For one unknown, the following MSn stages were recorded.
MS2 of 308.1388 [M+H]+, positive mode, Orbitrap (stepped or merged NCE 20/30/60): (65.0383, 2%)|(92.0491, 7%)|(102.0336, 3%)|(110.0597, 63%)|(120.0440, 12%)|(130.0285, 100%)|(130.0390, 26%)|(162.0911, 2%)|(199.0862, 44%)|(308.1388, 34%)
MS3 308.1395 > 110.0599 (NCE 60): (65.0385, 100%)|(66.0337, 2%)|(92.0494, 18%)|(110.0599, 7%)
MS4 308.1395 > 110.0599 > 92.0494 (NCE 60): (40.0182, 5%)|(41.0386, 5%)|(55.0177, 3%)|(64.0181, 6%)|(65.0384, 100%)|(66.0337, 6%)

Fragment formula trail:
C18H18N3O2+ -(C12H10N2O)-> C6H8NO+ -(H2O)-> C6H6N+
FORMULA: C18H17N3O2
SMILES: c1cc(C#N)ccc1C(=O)N1CCC(Oc2cccc(C)n2)C1
